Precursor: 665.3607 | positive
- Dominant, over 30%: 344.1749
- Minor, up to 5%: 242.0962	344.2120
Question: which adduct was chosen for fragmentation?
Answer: [2M+Na]+
Question: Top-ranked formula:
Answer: C17H24FN3O2
Question: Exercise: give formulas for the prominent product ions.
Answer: 344.1749 C17H24FN3NaO2+
Question: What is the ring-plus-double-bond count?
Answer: 7
Question: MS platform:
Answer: Bruker timsTOF Pro 2
Question: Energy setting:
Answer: 60 eV
Question: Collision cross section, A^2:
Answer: 248.0
